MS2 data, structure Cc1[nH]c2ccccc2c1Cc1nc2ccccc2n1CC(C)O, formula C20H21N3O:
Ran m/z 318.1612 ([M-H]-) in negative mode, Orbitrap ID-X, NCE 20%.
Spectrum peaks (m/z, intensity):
Strong (30-100%) at m/z 318.1612 [C20H20N3O-] 274.1348 [C18H16N3-].
Medium (5-30%) at m/z 260.1192 [C17H14N3-].
Weak (0-5%) at m/z 288.1137 [C18H14N3O-].
